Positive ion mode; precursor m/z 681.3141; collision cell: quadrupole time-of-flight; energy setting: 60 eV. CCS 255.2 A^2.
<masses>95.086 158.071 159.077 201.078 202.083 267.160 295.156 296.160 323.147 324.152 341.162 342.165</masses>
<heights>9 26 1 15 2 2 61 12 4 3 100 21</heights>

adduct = [2M+H]+
formula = C18H20N4O3
smiles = O=C(O)C12CCC(C(=O)NCc3cccc(-n4cncn4)c3)(CC1)C2
